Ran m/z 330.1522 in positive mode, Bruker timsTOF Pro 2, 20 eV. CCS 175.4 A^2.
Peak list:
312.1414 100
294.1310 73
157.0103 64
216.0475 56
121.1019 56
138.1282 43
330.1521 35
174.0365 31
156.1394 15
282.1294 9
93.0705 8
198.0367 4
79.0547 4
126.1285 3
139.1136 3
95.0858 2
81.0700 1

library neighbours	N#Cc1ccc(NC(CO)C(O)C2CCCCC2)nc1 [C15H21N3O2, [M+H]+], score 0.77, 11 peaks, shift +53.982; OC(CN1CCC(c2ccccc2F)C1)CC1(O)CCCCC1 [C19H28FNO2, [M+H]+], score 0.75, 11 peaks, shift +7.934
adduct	[M+H]+
formula	C16H21F2NO4
precursor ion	C16H22F2NO4+
smiles	O=C(NC(CO)C(O)C1CCCCC1)c1ccc(O)c(F)c1F
